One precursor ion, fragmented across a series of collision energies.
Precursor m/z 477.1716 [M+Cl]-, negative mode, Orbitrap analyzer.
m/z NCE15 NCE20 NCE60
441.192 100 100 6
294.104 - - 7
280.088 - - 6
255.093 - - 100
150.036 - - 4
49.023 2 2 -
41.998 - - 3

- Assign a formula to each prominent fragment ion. 441.192 C23H26FN4O4-
- Composition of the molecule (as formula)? C23H27FN4O4
- Molecular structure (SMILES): Cc1[nH]c(C=C2C(=O)Nc3ccc(F)cc32)c(C)c1C(=O)NCC(O)CN1CCOCC1
